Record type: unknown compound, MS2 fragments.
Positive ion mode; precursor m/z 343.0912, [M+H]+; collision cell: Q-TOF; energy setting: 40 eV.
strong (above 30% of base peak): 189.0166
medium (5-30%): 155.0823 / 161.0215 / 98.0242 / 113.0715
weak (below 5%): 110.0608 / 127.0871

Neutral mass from [M+H]+: 343.0912 - 1.0073 = 342.0839 Da.
Elemental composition C15H13F3N2O4 (+3.5 ppm, RDBE 9), picked from 102 formulas within 10 ppm.
So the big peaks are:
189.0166 C8H4F3O2+, loss of C7H10N2O2
161.0215 C7H4F3O+, loss of C8H10N2O3
113.0715 C5H9N2O+, loss of C10H5F3O3
Candidate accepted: O=C1CC(N(C(=O)c2ccc(C(F)(F)F)cc2O)C2CC2)C(=O)N1, C15H13F3N2O4.
